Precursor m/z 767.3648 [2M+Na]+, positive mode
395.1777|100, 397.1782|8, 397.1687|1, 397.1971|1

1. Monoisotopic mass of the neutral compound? 372.1871
2. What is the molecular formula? C21H28N2O2S
3. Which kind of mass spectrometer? Bruker timsTOF Pro 2
4. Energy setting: 20 eV
5. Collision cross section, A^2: 277.8
